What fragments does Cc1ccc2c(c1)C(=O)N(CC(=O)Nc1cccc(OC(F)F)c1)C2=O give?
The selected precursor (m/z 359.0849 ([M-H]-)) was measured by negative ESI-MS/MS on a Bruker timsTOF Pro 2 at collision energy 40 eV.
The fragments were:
116.0508 [6] [C8H6N-]
119.0500 [3] [C8H7O-]
134.0242 [8] [C7H4NO2-]
146.0612 [59] [C9H8NO-]
147.0452 [2] [C9H7O2-]
160.0406 [100] [C9H6NO2-]
173.0473 [10] [C10H7NO2-]
174.0557 [31] [C10H8NO2-]
Collision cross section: 183.9
